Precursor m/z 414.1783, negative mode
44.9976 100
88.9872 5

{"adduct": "[M+HCOO]-", "candidate_formulas": "C19H23N5O3 (0.0 ppm), C14H26F3N5OS (-2.5 ppm), C18H27NO7 (+3.6 ppm); 26 CHNOPSFCl formulas within 5 ppm", "formula": "C19H23N5O3", "smiles": "C1COCCN1C(=O)c1cn(CC2CC(=O)N(Cc3ccccc3)C2)nn1", "name": "1-benzyl-4-{[4-(morpholine-4-carbonyl)-1H-1,2,3-triazol-1-yl]methyl}pyrrolidin-2-one", "instrument": "Orbitrap ID-X", "collision_energy": "NCE 60"}
